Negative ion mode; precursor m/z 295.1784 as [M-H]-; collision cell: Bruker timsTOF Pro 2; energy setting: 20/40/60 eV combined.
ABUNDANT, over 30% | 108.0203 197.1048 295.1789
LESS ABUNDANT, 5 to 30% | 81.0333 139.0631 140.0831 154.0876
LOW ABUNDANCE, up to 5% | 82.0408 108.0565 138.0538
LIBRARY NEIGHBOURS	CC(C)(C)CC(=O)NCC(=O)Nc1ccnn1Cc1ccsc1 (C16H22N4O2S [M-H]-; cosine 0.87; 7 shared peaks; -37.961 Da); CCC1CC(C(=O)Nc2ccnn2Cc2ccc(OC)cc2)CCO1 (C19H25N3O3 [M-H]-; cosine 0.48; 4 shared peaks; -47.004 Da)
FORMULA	C14H24N4O3
FRAGMENTS	197.1048 C8H13N4O2-, 108.0203 C4H2N3O-, 81.0333 C5H5O-
SMILES	COCCn1ccc(NC(=O)CNC(=O)CC(C)(C)C)n1
